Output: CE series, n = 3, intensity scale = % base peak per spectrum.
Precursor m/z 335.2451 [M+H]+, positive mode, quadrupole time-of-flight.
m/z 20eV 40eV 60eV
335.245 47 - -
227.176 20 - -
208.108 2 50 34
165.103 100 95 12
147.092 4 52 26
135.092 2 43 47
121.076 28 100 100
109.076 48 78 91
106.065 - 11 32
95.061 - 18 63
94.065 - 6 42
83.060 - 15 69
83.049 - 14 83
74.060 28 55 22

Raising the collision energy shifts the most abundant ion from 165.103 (C9H13N2O+) to 121.076 (C7H9N2+).
FORMULA: C18H30N4O2
SMILES: N(C(=O)NC1CC(C(C)(C)C)C1)C1CCOC(c2ccnn2C)C1
NAME: 3-(3-tert-butylcyclobutyl)-1-[2-(1-methyl-1H-pyrazol-5-yl)oxan-4-yl]urea
